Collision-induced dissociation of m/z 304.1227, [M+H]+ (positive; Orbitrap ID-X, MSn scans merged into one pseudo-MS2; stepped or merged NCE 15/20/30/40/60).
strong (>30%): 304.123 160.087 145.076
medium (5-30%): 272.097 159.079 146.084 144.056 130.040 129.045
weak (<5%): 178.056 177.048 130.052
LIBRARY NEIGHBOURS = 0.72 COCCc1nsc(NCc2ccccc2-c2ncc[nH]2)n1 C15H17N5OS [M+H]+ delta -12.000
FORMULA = C14H17N5OS
FRAGMENTS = 272.097 C13H14N5S+
GROUPS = methoxy, aniline nitrogen, benzene ring
NAME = 4-[3-(2-methoxyethyl)-[1,2,4]triazolo[3,4-b][1,3,4]thiadiazol-6-yl]-N,N-dimethylaniline
SMILES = COCCc1nnc2sc(-c3ccc(N(C)C)cc3)nn12
